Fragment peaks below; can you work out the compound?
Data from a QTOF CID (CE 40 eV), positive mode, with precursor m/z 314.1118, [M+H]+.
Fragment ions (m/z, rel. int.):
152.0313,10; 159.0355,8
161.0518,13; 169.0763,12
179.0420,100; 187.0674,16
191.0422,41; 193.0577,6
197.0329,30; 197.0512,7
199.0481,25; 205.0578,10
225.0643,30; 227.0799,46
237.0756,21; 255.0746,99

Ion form [M+H]+; neutral M computed as 314.1118 - 1.0073 = 313.1045.
10 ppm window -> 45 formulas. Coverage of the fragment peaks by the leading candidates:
C9H12FN9O3 -0.6 ppm, 100%
C14H14F3N3O2 +2.3 ppm, 98%
C12H11N9O2 +3.0 ppm, 100%
Coverage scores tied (C14H14F3N3O2, C12H11N9O2); formula set to C14H14F3N3O2 (+2.3 ppm, RDBE 8).
Fragment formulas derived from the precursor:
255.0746 C12H10F3N2O+, loss of C2H5NO
227.0799 C11H10F3N2+, loss of C3H5NO2
225.0643 C11H8F3N2+, loss of C3H7NO2
199.0481 C9H6F3N2+, loss of C5H9NO2
197.0329 C9H4F3N2+, loss of C5H11NO2
193.0577 C10H7F2N2+, loss of C4H8FNO2
179.0420 C9H5F2N2+, loss of C5H10FNO2
169.0763 C11H9N2+, loss of C3H6F3NO2
159.0355 C9H4FN2+, loss of C5H11F2NO2
Bond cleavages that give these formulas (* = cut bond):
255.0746 *C1CN(c2ccc(C(F)(F)F)c(C#N)c2)CCO1
227.0799 *CCN(C*)c1ccc(C(F)(F)F)c(C#N)c1
225.0643 *CCN(C*)c1ccc(C(F)(F)F)c(C#N)c1
Answer: 4-[3-cyano-4-(trifluoromethyl)phenyl]-N-methylmorpholine-2-carboxamide; C14H14F3N3O2; CNC(=O)C1CN(c2ccc(C(F)(F)F)c(C#N)c2)CCO1
